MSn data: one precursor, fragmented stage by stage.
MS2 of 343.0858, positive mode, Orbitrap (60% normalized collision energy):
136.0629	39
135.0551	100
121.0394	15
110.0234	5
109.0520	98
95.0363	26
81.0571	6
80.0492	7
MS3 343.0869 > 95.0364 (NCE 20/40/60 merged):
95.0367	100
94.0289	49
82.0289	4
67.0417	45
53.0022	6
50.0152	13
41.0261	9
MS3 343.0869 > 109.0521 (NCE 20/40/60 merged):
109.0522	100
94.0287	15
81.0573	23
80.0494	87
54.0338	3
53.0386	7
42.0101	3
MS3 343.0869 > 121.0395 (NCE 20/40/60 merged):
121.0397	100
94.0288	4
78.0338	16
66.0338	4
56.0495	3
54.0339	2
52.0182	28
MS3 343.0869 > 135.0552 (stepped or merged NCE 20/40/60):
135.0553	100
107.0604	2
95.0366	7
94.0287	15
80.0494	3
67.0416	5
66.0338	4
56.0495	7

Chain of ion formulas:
C16H15N4O3S+ -(C11H10N3O2S)-> C5H5NO+
C16H15N4O3S+ -(C10H8N3O2S)-> C6H7NO+
C16H15N4O3S+ -(C10H10N2O2S)-> C6H5N2O+
C16H15N4O3S+ -(C9H8N2O2S)-> C7H7N2O+
1. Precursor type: [M+H]+
2. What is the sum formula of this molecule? C16H14N4O3S
3. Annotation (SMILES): c1(-n2cc(S(=O)(=O)N3CCOc4ccncc43)cn2)ccccc1
4. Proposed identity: 1-phenyl-4-{2H,3H,4H-pyrido[4,3-b][1,4]oxazine-4-sulfonyl}-1H-pyrazole
